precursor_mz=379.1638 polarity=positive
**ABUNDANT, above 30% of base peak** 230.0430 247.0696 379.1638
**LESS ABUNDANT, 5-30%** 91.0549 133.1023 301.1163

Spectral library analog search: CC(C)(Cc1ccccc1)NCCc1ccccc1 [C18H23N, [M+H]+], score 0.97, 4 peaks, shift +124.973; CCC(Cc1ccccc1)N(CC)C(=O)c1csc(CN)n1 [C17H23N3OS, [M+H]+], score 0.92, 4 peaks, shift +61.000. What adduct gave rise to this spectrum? [M+H]+. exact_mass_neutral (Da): 378.1555. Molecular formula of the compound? C20H21F3N2O2. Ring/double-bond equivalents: 10. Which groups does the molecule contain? amide; benzene ring; trifluoromethyl. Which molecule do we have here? 3-acetamido-N-(2-methyl-2-phenylpropyl)-5-(trifluoromethyl)benzamide. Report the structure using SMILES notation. CC(=O)Nc1cc(C(=O)NCC(C)(C)c2ccccc2)cc(C(F)(F)F)c1. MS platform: Bruker timsTOF Pro 2. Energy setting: 20 eV. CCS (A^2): 189.0.
